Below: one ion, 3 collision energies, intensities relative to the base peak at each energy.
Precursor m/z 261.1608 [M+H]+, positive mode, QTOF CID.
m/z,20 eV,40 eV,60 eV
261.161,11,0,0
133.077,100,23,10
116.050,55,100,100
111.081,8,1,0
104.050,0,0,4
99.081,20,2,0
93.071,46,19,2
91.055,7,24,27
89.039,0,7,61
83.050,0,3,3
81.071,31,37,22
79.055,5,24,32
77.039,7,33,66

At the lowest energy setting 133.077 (C8H9N2+) is the base peak; at the highest, 116.050 (C8H6N+) is.
1. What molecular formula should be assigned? C15H20N2O2
2. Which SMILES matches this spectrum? N#Cc1cccc(CNC2(CCO)CCOCC2)c1
